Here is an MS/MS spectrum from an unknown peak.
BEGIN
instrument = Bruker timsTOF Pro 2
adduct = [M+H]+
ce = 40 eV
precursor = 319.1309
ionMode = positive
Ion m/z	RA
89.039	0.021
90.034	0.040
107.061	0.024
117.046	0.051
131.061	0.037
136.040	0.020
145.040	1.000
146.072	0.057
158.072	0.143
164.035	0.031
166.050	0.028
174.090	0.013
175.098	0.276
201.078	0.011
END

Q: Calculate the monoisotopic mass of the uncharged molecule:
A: 318.1229
Q: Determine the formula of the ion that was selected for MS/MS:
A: C17H15N6O+
Q: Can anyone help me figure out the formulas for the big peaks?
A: 175.098 C9H11N4+; 158.072 C9H8N3+; 146.072 C8H8N3+; 145.040 C8H5N2O+; 117.046 C7H5N2+; 90.034 C6H4N+
Q: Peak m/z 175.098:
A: C9H11N4+
Q: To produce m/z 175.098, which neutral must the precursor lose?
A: C8H4N2O
Q: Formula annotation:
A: C17H14N6O
Q: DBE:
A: 14
Q: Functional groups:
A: amide, benzene ring, pyridine, pyrazole
Q: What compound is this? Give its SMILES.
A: O=C(NCc1ccnc(-n2cccn2)c1)c1n[nH]c2ccccc12
